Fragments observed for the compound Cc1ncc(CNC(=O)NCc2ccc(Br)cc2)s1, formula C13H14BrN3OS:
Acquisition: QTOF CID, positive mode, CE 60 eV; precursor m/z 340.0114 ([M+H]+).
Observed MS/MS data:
**Major [> 30 %]** 113.0297 [C5H7NS+]; 155.0280 [C6H7N2OS+]; 112.0222 [C5H6NS+]
**Moderate [5–30 %]** 100.0219 [C4H6NS+]; 70.9948; 168.9644 [C7H6Br+]; 86.0054 [C3H4NS+]; 72.0024; 90.0462 [C7H6+]; 88.0218
Collision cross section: 167.2
